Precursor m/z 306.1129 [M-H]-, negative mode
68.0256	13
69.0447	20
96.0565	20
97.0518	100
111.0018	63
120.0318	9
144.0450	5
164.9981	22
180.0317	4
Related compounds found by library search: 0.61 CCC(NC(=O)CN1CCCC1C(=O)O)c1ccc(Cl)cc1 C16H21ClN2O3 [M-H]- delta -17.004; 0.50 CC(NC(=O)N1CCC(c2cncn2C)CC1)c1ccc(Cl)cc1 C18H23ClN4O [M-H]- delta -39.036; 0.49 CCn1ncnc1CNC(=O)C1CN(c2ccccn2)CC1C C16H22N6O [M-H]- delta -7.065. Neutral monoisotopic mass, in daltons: 307.1200. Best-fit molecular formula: C14H18ClN5O. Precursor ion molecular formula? C14H17ClN5O-. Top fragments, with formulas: 144.0450 C9H6NO-, 120.0318 C4H2N5-, 111.0018 C6H4Cl-, 97.0518 C3H5N4-, 96.0565 C4H6N3-, 69.0447 C3H5N2-, 68.0256 C2H2N3-. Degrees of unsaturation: 8. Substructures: urea, benzene ring, aryl chloride. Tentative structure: CCn1ncnc1CNC(=O)NC(C)c1ccc(Cl)cc1. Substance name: 1-[(1R)-1-(4-chlorophenyl)ethyl]-3-[(1-ethyl-1H-1,2,4-triazol-5-yl)methyl]urea. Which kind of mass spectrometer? Bruker timsTOF Pro 2. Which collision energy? 40 eV. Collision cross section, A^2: 172.9.
